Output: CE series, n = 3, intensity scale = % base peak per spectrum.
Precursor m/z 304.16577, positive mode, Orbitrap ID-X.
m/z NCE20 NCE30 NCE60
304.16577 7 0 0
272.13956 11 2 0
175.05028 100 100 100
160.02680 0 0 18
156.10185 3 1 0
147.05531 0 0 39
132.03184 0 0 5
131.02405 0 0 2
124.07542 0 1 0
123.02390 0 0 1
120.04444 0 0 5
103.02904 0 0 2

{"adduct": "[M+H]+", "formula": "C16H21N3O3", "smiles": "COc1ccc2c(C(=O)N3CCCC(C)(OC)C3)cnn2c1"}
